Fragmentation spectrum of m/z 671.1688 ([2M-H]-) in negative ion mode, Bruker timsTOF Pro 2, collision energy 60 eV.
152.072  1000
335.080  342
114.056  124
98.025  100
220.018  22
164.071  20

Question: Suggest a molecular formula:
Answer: C16H17ClN2O4
Question: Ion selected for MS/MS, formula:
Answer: C32H33Cl2N4O8-
Question: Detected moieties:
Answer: carboxylic acid, amide, lactam, benzene ring, pyrrolidine, aryl chloride
Question: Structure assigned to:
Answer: 1-[1-(4-chlorophenyl)-5-oxopyrrolidine-3-carbonyl]pyrrolidine-3-carboxylic acid
Question: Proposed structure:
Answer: O=C(O)C1CCN(C(=O)C2CC(=O)N(c3ccc(Cl)cc3)C2)C1
